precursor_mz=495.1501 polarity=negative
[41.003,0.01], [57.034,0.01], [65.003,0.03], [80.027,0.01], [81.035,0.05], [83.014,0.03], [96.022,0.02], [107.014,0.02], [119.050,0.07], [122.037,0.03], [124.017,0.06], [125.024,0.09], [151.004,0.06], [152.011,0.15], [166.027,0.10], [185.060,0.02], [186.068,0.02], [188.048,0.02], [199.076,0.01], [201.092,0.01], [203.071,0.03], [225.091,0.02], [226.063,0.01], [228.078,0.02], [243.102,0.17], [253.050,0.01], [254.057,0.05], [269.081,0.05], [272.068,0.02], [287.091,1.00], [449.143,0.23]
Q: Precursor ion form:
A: [M+HCOO]-
Q: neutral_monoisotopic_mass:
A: 450.1526
Q: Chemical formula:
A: C22H26O10
Q: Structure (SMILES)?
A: COc1cc(O)c(C(=O)CCc2ccc(O)cc2)c(OC2OC(CO)C(O)C(O)C2O)c1
Q: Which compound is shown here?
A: Asebotin
Q: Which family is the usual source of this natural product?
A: Ericaceae
Q: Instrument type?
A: Orbitrap ID-X, MSn scans merged into one pseudo-MS2
Q: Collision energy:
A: merged NCE 15/20/40/60
